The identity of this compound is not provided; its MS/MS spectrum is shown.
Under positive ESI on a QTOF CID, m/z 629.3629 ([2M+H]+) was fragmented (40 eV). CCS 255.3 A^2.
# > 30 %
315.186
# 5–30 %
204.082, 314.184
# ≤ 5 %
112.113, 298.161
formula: C14H26N4O2S
smiles: CCC(C)n1cnc(S(=O)(=O)NC2CCCCC2CN)c1
